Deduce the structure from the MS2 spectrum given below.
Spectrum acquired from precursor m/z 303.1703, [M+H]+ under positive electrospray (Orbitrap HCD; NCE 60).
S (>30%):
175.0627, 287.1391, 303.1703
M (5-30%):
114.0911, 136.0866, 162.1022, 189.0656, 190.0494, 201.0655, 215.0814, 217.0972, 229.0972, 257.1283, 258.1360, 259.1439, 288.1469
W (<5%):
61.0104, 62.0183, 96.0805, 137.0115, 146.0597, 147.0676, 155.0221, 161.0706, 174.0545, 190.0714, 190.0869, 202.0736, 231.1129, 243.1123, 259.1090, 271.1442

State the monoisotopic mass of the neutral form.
302.1630
Formula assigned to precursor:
C17H23N2O3+
Key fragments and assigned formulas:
287.1391 C16H19N2O3+, 259.1439 C15H19N2O2+, 257.1283 C15H17N2O2+, 229.0972 C13H13N2O2+, 215.0814 C12H11N2O2+, 189.0656 C10H9N2O2+, 175.0627 C10H9NO2+, 114.0911 C6H12NO+
What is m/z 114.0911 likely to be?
C6H12NO+
Chemical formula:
C17H22N2O3
Ring/double-bond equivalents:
8
Annotated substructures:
alcohol, methoxy, aniline nitrogen, benzene ring, pyridine, piperidine
Translate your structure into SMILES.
COc1cc2nccc(N3CCC(CO)CC3)c2cc1OC
